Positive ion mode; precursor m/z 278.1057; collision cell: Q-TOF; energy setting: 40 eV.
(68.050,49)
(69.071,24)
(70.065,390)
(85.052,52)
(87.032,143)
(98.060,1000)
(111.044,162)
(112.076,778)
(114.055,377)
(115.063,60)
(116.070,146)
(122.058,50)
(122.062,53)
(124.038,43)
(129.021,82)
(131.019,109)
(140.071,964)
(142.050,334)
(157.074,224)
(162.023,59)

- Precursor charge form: [M+H]+
- Determine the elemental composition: C11H19NO5S
- Exercise: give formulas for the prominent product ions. 140.071 C7H10NO2+, 112.076 C6H10NO+, 98.060 C5H8NO+
- Substructure-indicative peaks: 70.065 = pyrrolinium (proline/pyrrolidine immonium)
- Proposed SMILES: C(=O)(CS(=O)(=O)C(C)(C)C)N1CCC(C(=O)O)C1
